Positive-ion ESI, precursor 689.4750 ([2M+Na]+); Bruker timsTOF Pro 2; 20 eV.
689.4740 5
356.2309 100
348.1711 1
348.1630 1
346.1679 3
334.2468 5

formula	C19H31N3O2
fragments	356.2309 C19H31N3NaO2+
